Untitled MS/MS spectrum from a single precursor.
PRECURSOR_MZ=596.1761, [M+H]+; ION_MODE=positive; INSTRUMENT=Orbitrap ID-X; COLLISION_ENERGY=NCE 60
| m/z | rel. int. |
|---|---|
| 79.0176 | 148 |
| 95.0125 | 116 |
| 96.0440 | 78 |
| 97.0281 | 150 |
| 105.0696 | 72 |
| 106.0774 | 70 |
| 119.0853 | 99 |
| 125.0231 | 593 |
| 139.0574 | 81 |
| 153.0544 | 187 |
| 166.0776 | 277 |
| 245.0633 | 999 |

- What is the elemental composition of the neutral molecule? C31H33NO7S2
- Ontology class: Biphenyls and derivatives
- Structure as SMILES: CCOC(=O)c1ccc(CN(Cc2ccc(-c3cccc(S(C)(=O)=O)c3)cc2)S(=O)(=O)c2c(C)cc(C)cc2C)o1
